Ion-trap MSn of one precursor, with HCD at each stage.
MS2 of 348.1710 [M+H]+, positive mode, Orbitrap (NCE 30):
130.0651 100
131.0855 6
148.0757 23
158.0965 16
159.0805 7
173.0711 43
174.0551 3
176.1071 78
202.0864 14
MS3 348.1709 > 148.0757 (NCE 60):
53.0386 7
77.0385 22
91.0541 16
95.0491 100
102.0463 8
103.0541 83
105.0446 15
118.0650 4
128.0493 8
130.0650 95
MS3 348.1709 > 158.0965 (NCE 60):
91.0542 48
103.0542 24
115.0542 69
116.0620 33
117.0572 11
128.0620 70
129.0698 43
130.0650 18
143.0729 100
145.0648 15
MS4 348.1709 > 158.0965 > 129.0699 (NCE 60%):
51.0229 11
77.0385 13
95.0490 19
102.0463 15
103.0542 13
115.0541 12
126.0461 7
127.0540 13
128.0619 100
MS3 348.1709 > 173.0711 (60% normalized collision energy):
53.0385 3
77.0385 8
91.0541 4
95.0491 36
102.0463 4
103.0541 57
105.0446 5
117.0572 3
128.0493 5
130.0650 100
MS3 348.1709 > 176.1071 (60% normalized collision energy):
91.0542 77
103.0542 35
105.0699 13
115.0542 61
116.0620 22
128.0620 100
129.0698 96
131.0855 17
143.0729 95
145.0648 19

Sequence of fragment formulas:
C21H22N3O2+ -(C12H12N2O)-> C9H10NO+
C21H22N3O2+ -(C10H10N2O2)-> C11H12N+ -(CH3N)-> C10H9+
C21H22N3O2+ -(C11H13NO)-> C10H9N2O+
C21H22N3O2+ -(C10H8N2O)-> C11H14NO+
1. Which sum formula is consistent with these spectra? C21H21N3O2
2. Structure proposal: O=C(NCc1cccc2cc[nH]c12)N1CCC2(C1)OCc1ccccc12
3. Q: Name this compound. N-[(1H-indol-7-yl)methyl]-3H-spiro[2-benzofuran-1,3'-pyrrolidine]-1'-carboxamide
